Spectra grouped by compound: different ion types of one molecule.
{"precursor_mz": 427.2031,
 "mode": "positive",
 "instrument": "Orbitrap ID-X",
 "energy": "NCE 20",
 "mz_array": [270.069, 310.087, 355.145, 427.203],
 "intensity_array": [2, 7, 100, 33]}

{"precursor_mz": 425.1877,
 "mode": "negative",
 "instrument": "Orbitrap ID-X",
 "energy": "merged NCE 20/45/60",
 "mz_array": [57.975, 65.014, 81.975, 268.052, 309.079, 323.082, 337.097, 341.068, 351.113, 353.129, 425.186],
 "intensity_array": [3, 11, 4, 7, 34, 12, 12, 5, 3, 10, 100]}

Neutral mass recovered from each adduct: 426.1958 from 427.2031 as [M+H]+; 426.1950 from 425.1877 as [M-H]-.
State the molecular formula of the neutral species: C20H26N8OS. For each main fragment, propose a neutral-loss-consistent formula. from the [M+H]+ precursor, 355.145 C16H19N8S+, 310.087 C14H12N7S+. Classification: Organoheterocyclic compounds > Imidazopyrazines. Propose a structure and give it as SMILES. CCN(Cc1cc(Nc2nc(C)cn3c(-c4cn[nH]c4)cnc23)sn1)C(C)(C)CO.
